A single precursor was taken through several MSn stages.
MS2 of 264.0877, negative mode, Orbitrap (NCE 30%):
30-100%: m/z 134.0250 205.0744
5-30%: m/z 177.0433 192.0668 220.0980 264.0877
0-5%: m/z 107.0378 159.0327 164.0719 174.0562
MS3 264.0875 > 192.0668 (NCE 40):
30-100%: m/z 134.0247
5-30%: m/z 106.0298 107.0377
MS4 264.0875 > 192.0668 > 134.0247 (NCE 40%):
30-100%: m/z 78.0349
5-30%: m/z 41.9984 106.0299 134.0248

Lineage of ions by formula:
C13H14NO5- -(C3H4O2)-> C10H10NO3- -(C3H6O)-> C7H4NO2-
Q: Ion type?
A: [M-H]-
Q: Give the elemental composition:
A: C13H15NO5
Q: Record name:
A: 5-methoxy-2-[(2S)-oxolane-2-amido]benzoic acid
Q: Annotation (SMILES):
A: c1(C(=O)O)cc(OC)ccc1NC(=O)C1CCCO1
